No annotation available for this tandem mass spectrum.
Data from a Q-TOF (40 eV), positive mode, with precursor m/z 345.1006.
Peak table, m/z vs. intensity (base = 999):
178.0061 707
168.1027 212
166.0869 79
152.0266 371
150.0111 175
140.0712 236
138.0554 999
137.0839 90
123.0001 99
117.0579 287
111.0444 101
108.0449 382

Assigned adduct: [M+H]+. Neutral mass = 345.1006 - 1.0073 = 344.0933 Da.
Accurate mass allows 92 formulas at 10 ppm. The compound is C18H17ClN2O3 (+1.6 ppm, 11 rings plus double bonds).
My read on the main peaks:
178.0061 C9H5ClNO+, loss of C9H13NO2
152.0266 C8H7ClN+, loss of C10H11NO3
138.0554 C7H8NO2+, loss of C11H10ClNO
117.0579 C8H7N+, loss of C10H11ClNO3
108.0449 C6H6NO+, loss of C12H12ClNO2
This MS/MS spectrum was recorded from c1c(Cl)ccc2cc(C(=O)Nc3ccc(OCC)c(OC)c3)[nH]c12, which has the formula C18H17ClN2O3.
